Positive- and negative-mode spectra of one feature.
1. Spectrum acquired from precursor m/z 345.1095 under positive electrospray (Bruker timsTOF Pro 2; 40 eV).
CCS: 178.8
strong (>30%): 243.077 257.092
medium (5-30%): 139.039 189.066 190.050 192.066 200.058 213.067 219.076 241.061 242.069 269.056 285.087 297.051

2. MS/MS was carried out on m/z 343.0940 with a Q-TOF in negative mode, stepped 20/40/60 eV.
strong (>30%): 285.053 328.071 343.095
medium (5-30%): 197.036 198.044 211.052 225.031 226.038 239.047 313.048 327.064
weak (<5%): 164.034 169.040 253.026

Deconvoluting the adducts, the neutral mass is 344.1022 from 345.1095 as [M+H]+, 344.1013 from 343.0940 as [M-H]-.
Q: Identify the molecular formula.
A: C17H16N2O6
Q: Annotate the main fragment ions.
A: from the [M+H]+ precursor, 285.087 C15H13N2O4+, 257.092 C14H13N2O3+, 243.077 C13H11N2O3+, 241.061 C13H9N2O3+, 200.058 C11H8N2O2+
Q: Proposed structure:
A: COC(=O)c1ccc(Cc2nc3cc(OC)c(OC)cc3c(=O)[nH]2)o1
Q: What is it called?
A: methyl 5-[(6,7-dimethoxy-4-oxo-3,4-dihydroquinazolin-2-yl)methyl]furan-2-carboxylate
